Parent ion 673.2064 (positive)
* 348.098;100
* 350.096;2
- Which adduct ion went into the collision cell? [2M+Na]+
- Mass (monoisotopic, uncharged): 325.1081
- What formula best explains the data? C16H20ClNO4
- MS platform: Bruker timsTOF Pro 2
- Which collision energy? 40 eV
- Collision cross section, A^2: 246.9
